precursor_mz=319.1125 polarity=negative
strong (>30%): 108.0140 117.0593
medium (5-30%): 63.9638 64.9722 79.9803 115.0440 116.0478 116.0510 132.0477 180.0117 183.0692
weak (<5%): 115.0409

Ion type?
[M-H]-
MolecularFormula:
C16H20N2O3S
Major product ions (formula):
183.0692 C12H9NO-; 180.0117 C8H6NO2S-; 117.0593 C8H7N-; 116.0510 C8H6N-; 108.0140 C2H6NO2S-; 79.9803 H2NO2S-; 64.9722 HO2S-; 63.9638 O2S-
What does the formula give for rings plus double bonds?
8
Propose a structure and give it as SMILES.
CCNS(=O)(=O)c1ccc2c(c1)N(C(=O)C1=CCCC1)CC2
MS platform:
Bruker timsTOF Pro 2
Energy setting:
60 eV
Collision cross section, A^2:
175.7
